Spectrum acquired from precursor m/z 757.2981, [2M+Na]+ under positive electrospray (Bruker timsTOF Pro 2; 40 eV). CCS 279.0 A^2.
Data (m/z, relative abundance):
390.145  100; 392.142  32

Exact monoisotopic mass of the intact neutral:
367.1550
What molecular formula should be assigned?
C19H26ClNO4
